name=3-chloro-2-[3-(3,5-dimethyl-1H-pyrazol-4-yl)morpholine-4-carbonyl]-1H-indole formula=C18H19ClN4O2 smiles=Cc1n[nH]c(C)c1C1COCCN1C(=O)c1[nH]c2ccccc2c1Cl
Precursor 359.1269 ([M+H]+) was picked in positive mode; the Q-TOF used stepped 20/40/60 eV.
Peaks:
+++ [above 30% of base peak]: 150.0111 [C8H5ClN+] / 178.0063 [C9H5ClNO+] / 221.0486 [C11H10ClN2O+] / 359.1277 [C18H20ClN4O2+]
++ [5-30%]: 123.0003 / 139.0873 [C7H11N2O+] / 182.1297 [C9H16N3O+] / 263.0589 [C13H12ClN2O2+]
CCS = 186.6
